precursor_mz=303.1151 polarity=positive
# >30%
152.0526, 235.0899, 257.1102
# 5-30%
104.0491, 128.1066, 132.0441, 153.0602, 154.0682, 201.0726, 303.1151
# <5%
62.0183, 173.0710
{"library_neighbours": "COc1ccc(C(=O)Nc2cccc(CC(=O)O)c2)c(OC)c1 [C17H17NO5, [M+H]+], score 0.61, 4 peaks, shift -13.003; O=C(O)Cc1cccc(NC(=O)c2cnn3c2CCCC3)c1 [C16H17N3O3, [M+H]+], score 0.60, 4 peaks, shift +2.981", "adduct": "[M+H]+", "neutral_mass": "302.1089", "candidate_formulas": "C15H20ClFO3 (-2.2 ppm), C8H17ClF2N6O2 (+2.9 ppm), C16H18N2O2S (-3.6 ppm); 24 CHNOPSFCl formulas within 5 ppm", "formula": "C16H18N2O2S", "fragments": "257.1102 C15H17N2S+; 152.0526 C8H10NS+; 132.0441 C8H6NO+", "groups": "amide; alcohol; benzene ring; thiophene", "smiles": "CCc1ccc(C(C)=NNC(=O)C(O)c2ccccc2)s1", "name": "N'-[1-(5-ethyl-2-thienyl)ethylidene]-2-hydroxy-2-phenylacetohydrazide", "instrument": "Orbitrap ID-X", "collision_energy": "NCE 30%"}
